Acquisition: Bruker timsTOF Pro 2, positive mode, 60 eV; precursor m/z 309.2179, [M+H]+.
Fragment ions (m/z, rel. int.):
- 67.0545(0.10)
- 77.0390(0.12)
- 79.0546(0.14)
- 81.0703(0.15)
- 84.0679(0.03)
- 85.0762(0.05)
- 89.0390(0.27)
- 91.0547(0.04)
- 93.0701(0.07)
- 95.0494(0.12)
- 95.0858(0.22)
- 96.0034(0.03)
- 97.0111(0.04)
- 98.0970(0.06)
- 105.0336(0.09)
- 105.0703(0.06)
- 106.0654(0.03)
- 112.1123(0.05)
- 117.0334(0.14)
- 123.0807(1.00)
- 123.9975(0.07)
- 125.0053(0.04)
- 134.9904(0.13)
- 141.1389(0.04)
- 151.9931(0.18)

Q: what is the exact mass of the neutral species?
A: 308.2100
Q: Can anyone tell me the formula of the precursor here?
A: C17H29N2O3+
Q: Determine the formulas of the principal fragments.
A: 123.0807 C8H11O+, 95.0858 C7H11+, 89.0390 C7H5+
Q: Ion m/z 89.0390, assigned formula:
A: C7H5+
Q: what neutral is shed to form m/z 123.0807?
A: C9H18N2O2
Q: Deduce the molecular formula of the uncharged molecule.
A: C17H28N2O3
Q: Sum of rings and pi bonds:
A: 5
Q: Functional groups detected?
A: amide, alcohol, tertiary amine, piperazine, furan
Q: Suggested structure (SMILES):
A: Cc1cc(C(C)C(=O)N2CCN(CC(C)(C)O)CC2)c(C)o1
